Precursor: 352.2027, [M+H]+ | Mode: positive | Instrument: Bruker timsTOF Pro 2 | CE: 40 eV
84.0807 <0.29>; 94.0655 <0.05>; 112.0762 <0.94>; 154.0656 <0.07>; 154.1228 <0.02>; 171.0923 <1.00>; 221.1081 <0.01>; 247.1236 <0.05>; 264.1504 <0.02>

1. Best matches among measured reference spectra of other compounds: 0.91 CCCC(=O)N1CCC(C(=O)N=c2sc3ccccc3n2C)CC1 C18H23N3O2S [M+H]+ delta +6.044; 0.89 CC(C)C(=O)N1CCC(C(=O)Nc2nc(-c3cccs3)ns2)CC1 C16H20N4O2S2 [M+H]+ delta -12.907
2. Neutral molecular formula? C21H25N3O2
3. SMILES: CC(C)C(=O)N1CCC(C(=O)Nc2ncccc2-c2ccccc2)CC1
